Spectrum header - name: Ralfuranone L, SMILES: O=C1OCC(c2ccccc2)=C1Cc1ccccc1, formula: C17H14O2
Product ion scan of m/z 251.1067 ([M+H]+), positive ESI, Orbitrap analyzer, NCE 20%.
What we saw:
173.0601|100
205.1017|33
233.0967|29
251.1073|24
91.0540|18
215.0862|10
